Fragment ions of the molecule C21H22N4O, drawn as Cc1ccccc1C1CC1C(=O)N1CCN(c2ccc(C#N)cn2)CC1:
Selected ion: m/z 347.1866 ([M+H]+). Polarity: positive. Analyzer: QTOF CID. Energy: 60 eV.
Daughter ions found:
moz = [146.0718, 144.0575, 141.0704, 131.0860, 129.0703, 116.0623, 115.0546, 91.0546];
intensity = [22, 100, 54, 21, 9, 47, 84, 42];
CCS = 179.9
